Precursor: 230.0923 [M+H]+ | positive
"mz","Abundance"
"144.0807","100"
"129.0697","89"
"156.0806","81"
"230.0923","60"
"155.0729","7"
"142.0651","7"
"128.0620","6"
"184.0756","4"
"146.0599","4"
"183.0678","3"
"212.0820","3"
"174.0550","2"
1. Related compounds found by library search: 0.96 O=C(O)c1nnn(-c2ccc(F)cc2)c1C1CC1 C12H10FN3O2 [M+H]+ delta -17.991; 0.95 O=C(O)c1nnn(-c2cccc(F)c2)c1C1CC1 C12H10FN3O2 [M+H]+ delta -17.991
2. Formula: C12H11N3O2
3. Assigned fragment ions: 212.0820 C12H10N3O+
4. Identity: 5-cyclopropyl-1-phenyl-1H-1,2,3-triazole-4-carboxylic acid
5. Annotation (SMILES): O=C(O)c1nnn(-c2ccccc2)c1C1CC1
6. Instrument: Orbitrap ID-X
7. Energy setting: NCE 20%
